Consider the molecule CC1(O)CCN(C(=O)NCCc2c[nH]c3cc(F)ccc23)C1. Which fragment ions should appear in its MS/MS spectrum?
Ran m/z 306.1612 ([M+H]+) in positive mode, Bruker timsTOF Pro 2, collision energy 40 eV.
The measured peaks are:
162.0725[1.00] C10H9FN+
84.0815[0.64] C5H10N+
135.0611[0.07]
128.0717[0.07] C6H10NO2+
115.0552[0.06]
82.0657[0.06] C5H8N+
161.0649[0.05] C10H8FN+
142.0659[0.05]
Ion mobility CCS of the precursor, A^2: 168.2
